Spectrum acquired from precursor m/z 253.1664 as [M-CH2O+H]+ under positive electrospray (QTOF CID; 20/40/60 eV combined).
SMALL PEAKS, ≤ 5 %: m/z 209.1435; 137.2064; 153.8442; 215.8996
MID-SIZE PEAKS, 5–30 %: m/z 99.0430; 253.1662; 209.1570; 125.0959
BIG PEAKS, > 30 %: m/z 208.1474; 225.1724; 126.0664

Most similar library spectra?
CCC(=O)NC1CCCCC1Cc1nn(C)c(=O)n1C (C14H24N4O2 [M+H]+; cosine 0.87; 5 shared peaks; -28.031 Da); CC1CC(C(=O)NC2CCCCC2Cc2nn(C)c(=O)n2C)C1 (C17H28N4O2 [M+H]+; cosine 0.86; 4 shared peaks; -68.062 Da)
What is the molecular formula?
C13H22N4O3
Assigned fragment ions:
225.1724 C11H21N4O+; 208.1474 C11H18N3O+; 126.0664 C5H8N3O+
Compound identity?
N-[(1R,2R)-2-[(1,4-dimethyl-5-oxo-4,5-dihydro-1H-1,2,4-triazol-3-yl)methyl]cyclohexyl]-2-hydroxyacetamide
Deduced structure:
Cn1nc(CC2CCCCC2NC(=O)CO)n(C)c1=O
